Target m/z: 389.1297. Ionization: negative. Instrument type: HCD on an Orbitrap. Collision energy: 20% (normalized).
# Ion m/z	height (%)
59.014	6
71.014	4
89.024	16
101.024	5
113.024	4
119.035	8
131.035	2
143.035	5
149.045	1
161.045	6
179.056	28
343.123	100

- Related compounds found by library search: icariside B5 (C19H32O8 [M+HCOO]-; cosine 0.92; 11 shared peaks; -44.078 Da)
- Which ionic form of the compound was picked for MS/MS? [M+HCOO]-
- Which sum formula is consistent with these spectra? C12H24O11
- MS2 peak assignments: 343.123 C12H23O11-, 179.056 C6H11O6-, 161.045 C6H9O5-, 143.035 C6H7O4-, 119.035 C4H7O4-, 101.024 C4H5O3-, 89.024 C3H5O3-, 59.014 C2H3O2-
- In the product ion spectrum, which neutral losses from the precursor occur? CH2O2 (formic acid from the adduct) to 343.123
- Sum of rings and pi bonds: 1
- Chemical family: Lipids and lipid-like molecules > Fatty Acyls > Fatty acyl glycosides
- Pathway, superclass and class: Carbohydrates > Saccharides > Disaccharides
- Inferred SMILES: OCC(O)C(O)C(OC1OC(CO)C(O)C(O)C1O)C(O)CO
